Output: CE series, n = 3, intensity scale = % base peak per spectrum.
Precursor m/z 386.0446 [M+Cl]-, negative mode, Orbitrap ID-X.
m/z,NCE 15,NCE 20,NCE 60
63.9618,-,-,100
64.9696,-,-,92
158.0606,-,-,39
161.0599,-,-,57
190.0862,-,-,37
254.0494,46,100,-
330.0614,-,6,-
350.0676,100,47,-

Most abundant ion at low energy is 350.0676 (C14H15F3NO4S-); at high energy it is 63.9618 (O2S-).
From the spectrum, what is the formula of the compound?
C14H16F3NO4S
Output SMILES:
C(F)(F)(F)CCS(=O)(=O)NCC(OC)c1cc2ccccc2o1
Identify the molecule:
N-[2-(1-benzofuran-2-yl)-2-methoxyethyl]-3,3,3-trifluoropropane-1-sulfonamide
